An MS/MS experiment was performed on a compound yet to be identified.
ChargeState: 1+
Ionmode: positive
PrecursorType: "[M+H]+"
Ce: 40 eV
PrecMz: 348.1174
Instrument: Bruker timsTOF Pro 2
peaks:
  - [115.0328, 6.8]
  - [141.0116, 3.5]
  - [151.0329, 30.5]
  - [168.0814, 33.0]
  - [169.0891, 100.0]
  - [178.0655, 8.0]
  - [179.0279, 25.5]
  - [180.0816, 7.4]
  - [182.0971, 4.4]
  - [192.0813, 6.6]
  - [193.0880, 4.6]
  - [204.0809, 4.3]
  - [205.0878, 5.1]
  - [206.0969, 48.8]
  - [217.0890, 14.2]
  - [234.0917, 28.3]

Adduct [M+H]+ -> M = 348.1174 - 1.0073 = 347.1101 Da
Mass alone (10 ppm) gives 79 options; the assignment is C20H17N3OS, error +2.6 ppm, RDBE 14.
Fragment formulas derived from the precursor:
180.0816 C13H10N+, loss of C7H8N2OS
179.0279 C8H7N2OS+, loss of C12H11N
169.0891 C12H11N+, loss of C8H7N2OS
168.0814 C12H10N+, loss of C8H8N2OS
151.0329 C7H7N2S+, loss of C13H11NO
All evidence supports C20H17N3OS with the connectivity c1ccccc1-c1ccccc1NCc1cc(=O)n2c(C)csc2n1.
